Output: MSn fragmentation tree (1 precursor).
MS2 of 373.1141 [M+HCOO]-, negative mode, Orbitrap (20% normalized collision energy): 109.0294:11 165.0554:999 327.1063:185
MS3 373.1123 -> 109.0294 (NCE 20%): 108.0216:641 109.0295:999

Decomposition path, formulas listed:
C16H21O10- -(C10H16O8)-> C6H5O2-
{"formula": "C15H20O8", "smiles": "CC(=O)c1c(C)cc(OC2OC(CO)C(O)C(O)C2O)cc1O"}
